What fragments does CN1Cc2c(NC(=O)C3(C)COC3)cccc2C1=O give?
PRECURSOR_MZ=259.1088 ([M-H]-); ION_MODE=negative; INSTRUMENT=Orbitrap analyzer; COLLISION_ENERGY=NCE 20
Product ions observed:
m/z          intensidade  atribuição
55.018       16           C3H3O-
173.071      8            C10H9N2O-
229.098      24           C13H13N2O2-
259.109      100          C14H15N2O3-
